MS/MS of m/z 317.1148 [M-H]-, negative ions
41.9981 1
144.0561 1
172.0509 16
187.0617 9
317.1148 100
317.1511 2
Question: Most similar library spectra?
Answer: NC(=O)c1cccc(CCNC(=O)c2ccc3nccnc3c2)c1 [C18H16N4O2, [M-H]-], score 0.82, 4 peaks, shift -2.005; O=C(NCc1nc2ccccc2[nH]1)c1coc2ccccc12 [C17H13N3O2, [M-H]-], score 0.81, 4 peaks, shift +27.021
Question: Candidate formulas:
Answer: C9H24ClN4O4P (-0.9 ppm), C17H14N6O (-2.6 ppm), C14H23FN2OS2 (-4.7 ppm); 30 CHNOPSFCl formulas within 5 ppm
Question: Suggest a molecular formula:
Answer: C17H14N6O
Question: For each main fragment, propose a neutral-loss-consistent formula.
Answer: 187.0617 C9H7N4O-, 172.0509 C9H6N3O-
Question: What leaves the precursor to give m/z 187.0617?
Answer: C8H6N2
Question: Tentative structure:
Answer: O=C(NCc1nc2ccccc2[nH]1)c1cc(-c2ccncc2)n[nH]1
Question: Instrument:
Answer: Orbitrap ID-X
Question: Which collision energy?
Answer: NCE 20%
